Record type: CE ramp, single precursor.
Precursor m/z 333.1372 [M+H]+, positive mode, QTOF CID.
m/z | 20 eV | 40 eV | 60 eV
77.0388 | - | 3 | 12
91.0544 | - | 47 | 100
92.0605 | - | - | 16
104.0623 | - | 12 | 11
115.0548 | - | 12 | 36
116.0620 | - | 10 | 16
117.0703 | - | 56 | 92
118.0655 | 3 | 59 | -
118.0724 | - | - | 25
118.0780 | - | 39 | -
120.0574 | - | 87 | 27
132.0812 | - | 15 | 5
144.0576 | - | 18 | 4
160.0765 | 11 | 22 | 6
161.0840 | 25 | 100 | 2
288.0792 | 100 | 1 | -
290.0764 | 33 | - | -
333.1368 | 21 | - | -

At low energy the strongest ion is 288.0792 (C16H15ClNO2+), but at high energy 91.0544 (C7H7+) outgrows it.
FRAGMENTS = 288.0792 C16H15ClNO2+; 160.0765 C10H10NO+; 132.0812 C9H10N+; 118.0780 C9H10+; 118.0655 C8H8N+; 117.0703 C9H9+; 115.0548 C9H7+; 104.0623 C8H8+
FORMULA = C18H21ClN2O2
SMILES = CN(C)Cc1ccc(CNC(=O)COc2ccccc2Cl)cc1
NAME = 2-(2-chlorophenoxy)-N-({4-[(dimethylamino)methyl]phenyl}methyl)acetamide
